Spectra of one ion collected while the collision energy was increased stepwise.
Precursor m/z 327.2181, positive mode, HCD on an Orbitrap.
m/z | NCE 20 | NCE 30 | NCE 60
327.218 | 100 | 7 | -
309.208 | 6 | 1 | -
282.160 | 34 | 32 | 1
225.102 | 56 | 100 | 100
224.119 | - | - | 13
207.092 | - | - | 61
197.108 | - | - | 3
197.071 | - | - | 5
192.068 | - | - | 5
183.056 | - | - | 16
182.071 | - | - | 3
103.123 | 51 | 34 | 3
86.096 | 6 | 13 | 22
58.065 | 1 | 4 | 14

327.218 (C19H27N4O+) rules the low-energy spectrum, and 225.102 (C14H13N2O+) rules the high-energy one.
1. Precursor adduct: [M+H]+
2. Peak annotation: 282.160 C17H20N3O+; 225.102 C14H13N2O+; 224.119 C14H14N3+; 207.092 C14H11N2+; 183.056 C11H7N2O+; 103.123 C5H15N2+; 86.096 C5H12N+; 58.065 C3H8N+
3. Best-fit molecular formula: C19H26N4O
4. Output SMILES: CN(C)CCCNC(=O)c1ccccc1-c1n[nH]c2c1CCCC2
